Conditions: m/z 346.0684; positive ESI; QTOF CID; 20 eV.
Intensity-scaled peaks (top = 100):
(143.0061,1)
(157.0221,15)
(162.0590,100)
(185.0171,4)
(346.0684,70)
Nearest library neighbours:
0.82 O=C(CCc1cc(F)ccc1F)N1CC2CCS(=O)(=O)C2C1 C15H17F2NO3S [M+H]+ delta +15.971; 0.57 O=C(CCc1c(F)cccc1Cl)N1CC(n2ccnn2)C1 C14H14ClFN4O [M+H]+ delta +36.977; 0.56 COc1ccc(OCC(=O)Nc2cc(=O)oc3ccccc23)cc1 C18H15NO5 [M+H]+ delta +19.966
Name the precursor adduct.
[M+H]+
Possible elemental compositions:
C15H17ClFNO3S (+2.8 ppm), C15H12ClN5O3 (-5.1 ppm), C10H18Cl2FN5OS (+5.2 ppm), C12H12F5NO5 (-7.1 ppm), C13H16ClF4NOS (+9.8 ppm); 103 CHNOPSFCl formulas within 10 ppm
Which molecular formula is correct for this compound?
C15H17ClFNO3S
double_bond_equivalents:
7
List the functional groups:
amide, sulfone, benzene ring, pyrrolidine, aryl fluoride, aryl chloride
Structure, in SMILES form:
O=C(CCc1ccc(Cl)c(F)c1)N1CC2CS(=O)(=O)CC2C1
State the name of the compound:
(3aR,6aS)-5-[3-(4-chloro-3-fluorophenyl)propanoyl]-hexahydro-1H-2lambda6-thieno[3,4-c]pyrrole-2,2-dione
